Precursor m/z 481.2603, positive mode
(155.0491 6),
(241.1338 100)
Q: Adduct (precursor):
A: [2M+H]+
Q: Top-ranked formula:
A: C15H16N2O
Q: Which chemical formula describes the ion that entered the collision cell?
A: C30H33N4O2+
Q: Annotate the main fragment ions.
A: 241.1338 C15H17N2O+, 155.0491 C11H7O+
Q: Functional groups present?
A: amide; secondary amine; benzene ring; piperazine
Q: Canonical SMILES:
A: O=C(c1ccc2ccccc2c1)N1CCNCC1
Q: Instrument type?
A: Bruker timsTOF Pro 2
Q: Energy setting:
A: 20 eV
Q: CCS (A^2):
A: 281.8
